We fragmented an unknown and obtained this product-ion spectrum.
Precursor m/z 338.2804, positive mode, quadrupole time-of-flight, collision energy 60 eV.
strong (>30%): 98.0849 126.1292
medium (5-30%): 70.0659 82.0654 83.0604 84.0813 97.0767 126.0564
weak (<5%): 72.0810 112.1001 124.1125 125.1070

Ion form [M+H]+; neutral M computed as 338.2804 - 1.0073 = 337.2731.
Of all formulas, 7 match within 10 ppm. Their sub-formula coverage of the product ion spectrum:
C19H35N3O2 +0.6 ppm, 100%
C12H35N9S -1.5 ppm, 75%
C17H34F3N3 +7.8 ppm, 75%
C15H31N9 +8.5 ppm, 95%
Fragment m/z 126.0564 (C6H8NO2+) is derivable from C19H35N3O2 only; C15H31N9 lacks the atoms for it.
Top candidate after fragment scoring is C19H35N3O2 at +0.6 ppm with RDBE 4.
Sub-formulas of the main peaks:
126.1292 C8H16N+, loss of C11H20N2O2
126.0564 C6H8NO2+, loss of C13H28N2
124.1125 C8H14N+, loss of C11H22N2O2
98.0849 C5H10N2+, loss of C14H26NO2
97.0767 C5H9N2+, loss of C14H27NO2
84.0813 C5H10N+, loss of C14H26N2O2; tetrahydropyridinium (piperidine type)
83.0604 C4H7N2+, loss of C15H29NO2
82.0654 C5H8N+, loss of C14H28N2O2
70.0659 C4H8N+, loss of C15H28N2O2
The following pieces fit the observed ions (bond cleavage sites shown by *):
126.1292 *C1CCN(CCC)CC1
124.1125 *C1CCN(CCC)CC1
83.0604 *N1CCN(*)CC1
82.0654 *C1CCN(*)CC1
Pretty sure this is CCCN1CCC(N2CCN(C(=O)CC3(O)CCCC3)CC2)CC1 - formula checks out as C19H35N3O2.
